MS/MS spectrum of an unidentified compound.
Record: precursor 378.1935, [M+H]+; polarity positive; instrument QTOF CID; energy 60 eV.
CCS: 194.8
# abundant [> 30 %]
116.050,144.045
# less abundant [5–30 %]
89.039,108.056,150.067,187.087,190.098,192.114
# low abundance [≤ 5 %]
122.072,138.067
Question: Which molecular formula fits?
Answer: C21H23N5O2
Question: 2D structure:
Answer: c1(C(=O)N2CCOC(c3ccnc(N4CCCC4)n3)C2)ccc2[nH]ccc2c1
Question: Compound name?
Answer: 5-{2-[2-(pyrrolidin-1-yl)pyrimidin-4-yl]morpholine-4-carbonyl}-1H-indole
